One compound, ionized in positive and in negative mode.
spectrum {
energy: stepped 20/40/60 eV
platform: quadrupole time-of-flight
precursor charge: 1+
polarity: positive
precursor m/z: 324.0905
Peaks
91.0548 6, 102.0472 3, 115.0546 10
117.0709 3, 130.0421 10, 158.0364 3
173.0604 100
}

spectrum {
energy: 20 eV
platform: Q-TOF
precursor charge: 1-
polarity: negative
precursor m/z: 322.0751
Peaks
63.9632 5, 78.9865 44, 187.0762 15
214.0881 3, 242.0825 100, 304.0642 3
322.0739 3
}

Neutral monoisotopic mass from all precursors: 323.0832 from 324.0905 as [M+H]+; 323.0824 from 322.0751 as [M-H]-.
Question: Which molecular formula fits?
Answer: C15H17NO5S
Question: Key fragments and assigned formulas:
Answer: from the [M+H]+ precursor, 173.0604 C11H9O2+, 130.0421 C9H6O+, 115.0546 C9H7+, 102.0472 C8H6+, 91.0548 C7H7+
Question: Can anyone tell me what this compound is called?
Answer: 5-ethyl-N-[(3S,4S)-4-hydroxy-1,1-dioxo-1lambda6-thiolan-3-yl]-1-benzofuran-3-carboxamide
Question: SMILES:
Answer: c1oc2ccc(CC)cc2c1C(=O)NC1CS(=O)(=O)CC1O
